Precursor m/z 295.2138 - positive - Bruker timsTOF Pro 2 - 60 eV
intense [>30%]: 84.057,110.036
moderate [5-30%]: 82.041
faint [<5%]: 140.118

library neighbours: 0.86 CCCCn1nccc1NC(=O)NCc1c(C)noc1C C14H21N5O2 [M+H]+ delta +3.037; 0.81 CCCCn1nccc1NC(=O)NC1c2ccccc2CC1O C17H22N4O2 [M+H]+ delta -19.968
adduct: [M+H]+
candidate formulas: C13H31N2O3P (-2.4 ppm), C15H26N4O2 (+3.2 ppm), C14H30O6 (+7.8 ppm); 10 CHNOPSFCl formulas within 10 ppm
formula: C15H26N4O2
fragments: 110.036 C4H4N3O+; 84.057 C3H6N3+; 82.041 C3H4N3+
smiles: CCCCn1nccc1NC(=O)NC(C)C1CCOCC1
